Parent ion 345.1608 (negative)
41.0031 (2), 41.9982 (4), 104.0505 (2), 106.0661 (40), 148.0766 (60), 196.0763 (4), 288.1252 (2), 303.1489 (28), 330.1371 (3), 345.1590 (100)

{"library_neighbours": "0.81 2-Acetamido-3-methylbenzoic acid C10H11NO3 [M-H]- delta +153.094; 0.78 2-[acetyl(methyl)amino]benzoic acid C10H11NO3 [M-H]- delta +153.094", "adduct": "[M-H]-", "neutral_mass": "346.1681", "formula": "C22H22N2O2", "rdbe": "13", "smiles": "CC(=O)Nc1ccc(C)c(C(=O)NC(C)c2cccc3ccccc23)c1", "name": "PLpro inhibitor", "instrument": "Orbitrap ID-X, MSn scans merged into one pseudo-MS2", "collision_energy": "merged NCE 20/30/40/60"}
